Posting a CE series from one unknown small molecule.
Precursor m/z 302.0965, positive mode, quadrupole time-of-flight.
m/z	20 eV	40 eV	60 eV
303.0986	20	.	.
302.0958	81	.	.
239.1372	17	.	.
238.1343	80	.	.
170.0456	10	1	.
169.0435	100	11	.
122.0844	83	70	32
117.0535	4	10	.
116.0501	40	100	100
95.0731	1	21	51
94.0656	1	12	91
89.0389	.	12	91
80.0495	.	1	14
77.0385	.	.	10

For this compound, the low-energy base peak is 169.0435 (C7H9N2OS+) and the high-energy base peak is 116.0501 (C8H6N+).
Precursor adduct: [M+H]+. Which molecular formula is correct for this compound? C15H15N3O2S. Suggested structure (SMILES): C(c1ccc(C#N)cc1)S(=O)(=O)Nc1cc(C)cc(C)n1.
